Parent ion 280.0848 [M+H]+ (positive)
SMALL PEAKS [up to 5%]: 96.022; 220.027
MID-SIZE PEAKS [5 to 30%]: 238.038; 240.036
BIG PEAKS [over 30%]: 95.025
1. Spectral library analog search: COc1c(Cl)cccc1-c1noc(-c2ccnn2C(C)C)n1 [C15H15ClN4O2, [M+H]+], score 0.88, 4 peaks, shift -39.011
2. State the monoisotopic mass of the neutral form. 279.0775
3. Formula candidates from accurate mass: C13H14ClN3O2 (+0.2 ppm), C8H11F2N5O4 (-1.4 ppm), C8H17ClF3N3S (-3.1 ppm), C7H14F4N3O2P (+5.5 ppm); 33 CHNOPSFCl formulas within 10 ppm
4. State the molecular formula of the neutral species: C13H14ClN3O2
5. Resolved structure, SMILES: CC(C)n1nccc1C(=O)Nc1ccc(O)c(Cl)c1
6. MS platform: Bruker timsTOF Pro 2
7. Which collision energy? stepped 20/40/60 eV
8. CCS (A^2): 168.2
